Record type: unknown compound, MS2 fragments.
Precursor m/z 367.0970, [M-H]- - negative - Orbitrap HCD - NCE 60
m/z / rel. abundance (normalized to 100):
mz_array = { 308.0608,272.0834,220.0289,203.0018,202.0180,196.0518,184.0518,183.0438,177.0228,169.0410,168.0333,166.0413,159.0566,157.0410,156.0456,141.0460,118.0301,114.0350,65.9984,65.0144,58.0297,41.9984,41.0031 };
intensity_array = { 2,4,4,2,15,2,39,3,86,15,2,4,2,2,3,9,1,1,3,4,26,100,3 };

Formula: C19H17ClN4O2
Groups: amide; benzene ring; pyrazole; aryl chloride
Smiles: NC(=O)CC(NC(=O)c1cn[nH]c1-c1ccccc1Cl)c1ccccc1
